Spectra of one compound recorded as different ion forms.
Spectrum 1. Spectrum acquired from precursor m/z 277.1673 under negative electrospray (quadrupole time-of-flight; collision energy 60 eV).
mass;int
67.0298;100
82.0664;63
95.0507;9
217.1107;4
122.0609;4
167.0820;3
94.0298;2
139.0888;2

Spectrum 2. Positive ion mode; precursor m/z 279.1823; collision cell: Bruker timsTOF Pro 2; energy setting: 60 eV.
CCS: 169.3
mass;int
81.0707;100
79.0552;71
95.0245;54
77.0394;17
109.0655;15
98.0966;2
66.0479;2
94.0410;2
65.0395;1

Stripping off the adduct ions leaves 278.1746 from 277.1673 as [M-H]-, 278.1750 from 279.1823 as [M+H]+.
{"formula": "C14H22N4O2", "fragments": "from the [M-H]- precursor, 217.1107 C11H13N4O-; 122.0609 C7H8NO-; 95.0507 C6H7O-; 82.0664 C5H8N-; 67.0298 C3H3N2-", "smiles": "CC(C)n1nccc1C(=O)NC1CCCCC1C(N)=O"}
